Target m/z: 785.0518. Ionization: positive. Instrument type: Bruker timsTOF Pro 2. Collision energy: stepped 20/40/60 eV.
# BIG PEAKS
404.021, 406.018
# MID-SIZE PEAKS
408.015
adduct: [2M+Na]+
formula: C13H17Cl2N3O4S
